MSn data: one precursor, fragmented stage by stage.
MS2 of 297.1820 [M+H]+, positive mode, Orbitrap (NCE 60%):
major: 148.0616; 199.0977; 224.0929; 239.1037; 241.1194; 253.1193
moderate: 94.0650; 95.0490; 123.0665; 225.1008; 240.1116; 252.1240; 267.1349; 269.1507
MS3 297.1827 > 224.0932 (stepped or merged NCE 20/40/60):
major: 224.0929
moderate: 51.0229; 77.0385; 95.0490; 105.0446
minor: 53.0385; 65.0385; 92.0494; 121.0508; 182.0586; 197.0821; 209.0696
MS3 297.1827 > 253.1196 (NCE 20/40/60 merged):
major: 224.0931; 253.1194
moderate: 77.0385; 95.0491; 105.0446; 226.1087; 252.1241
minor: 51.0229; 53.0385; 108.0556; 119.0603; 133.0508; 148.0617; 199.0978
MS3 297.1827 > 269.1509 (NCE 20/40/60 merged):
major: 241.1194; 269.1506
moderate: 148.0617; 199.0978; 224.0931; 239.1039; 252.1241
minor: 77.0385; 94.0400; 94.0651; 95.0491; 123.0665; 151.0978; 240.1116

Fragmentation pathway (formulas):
C16H21N6+ -(C4H11N)-> C12H10N5+
C16H21N6+ -(C3H8)-> C13H13N6+
C16H21N6+ -(C2H4)-> C14H17N6+
1. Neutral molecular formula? C16H20N6
2. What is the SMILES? CCN(CC)c1nc(Nc2ccccc2)c2cnn(C)c2n1
